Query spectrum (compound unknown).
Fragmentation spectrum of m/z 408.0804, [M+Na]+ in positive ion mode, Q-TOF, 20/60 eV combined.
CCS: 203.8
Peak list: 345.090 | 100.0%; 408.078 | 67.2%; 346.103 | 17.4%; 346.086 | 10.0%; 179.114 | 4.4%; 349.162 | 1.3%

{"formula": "C19H19N3O2S2", "smiles": "Cc1ccc(-c2nnc(NC(=O)c3cccc(CS(C)=O)c3)s2)c(C)c1"}
